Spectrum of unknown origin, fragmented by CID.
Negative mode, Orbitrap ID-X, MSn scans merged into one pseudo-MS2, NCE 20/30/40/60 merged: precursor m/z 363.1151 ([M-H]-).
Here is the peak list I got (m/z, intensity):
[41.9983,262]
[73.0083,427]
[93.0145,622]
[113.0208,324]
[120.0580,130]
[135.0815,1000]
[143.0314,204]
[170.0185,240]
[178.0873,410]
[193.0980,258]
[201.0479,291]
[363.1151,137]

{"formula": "C18H18F2N2O4", "groups": "amide, phenol, alcohol, benzene ring, aryl fluoride", "smiles": "CCc1c(C(=O)NNC(=O)C(O)c2cc(F)cc(F)c2)ccc(O)c1C"}
